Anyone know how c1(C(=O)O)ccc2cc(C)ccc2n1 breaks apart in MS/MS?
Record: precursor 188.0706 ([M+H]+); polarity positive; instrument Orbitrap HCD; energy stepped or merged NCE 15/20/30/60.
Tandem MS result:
strong (>30%): 188.0704 [C11H10NO2+] 160.0754 [C10H10NO+] 142.0650 [C10H8N+] 115.0541
medium (5-30%): 116.0493 140.0494 [C10H6N+]
weak (<5%): 141.0572 [C10H7N+]
